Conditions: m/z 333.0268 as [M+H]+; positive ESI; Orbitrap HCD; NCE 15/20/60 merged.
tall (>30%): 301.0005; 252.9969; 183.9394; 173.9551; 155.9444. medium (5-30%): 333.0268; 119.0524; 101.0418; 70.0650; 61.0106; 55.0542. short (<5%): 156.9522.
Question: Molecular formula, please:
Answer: C12H17BrN2O2S
Question: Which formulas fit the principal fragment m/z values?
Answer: 301.0005 C11H14BrN2OS+, 252.9969 C10H10BrN2O+, 183.9394 C6H3BrNO+, 155.9444 C5H3BrN+, 101.0418 C5H9S+, 70.0650 C4H8N+, 61.0106 C2H5S+, 55.0542 C4H7+
Question: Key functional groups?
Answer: amide, methoxy, thioether, pyridine, aryl bromide
Question: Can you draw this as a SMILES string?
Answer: COC(CCSC)CNC(=O)c1cncc(Br)c1
